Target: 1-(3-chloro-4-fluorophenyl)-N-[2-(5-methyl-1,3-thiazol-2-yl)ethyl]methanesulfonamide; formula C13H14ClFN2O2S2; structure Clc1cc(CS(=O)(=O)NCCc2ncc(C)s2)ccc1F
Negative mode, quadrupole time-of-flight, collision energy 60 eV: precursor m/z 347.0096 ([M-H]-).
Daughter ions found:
[63.9602, 0.16]|[64.9694, 0.07]|[70.9813, 0.03]|[70.9941, 0.10]|[77.9653, 0.03]|[78.9720, 0.49]|[85.0113, 0.03]|[91.9800, 0.09]|[97.0002, 0.03]|[110.0058, 1.00]|
[112.0218, 0.57]|[143.0069, 0.10]|[201.0408, 0.03]
CCS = 194.0
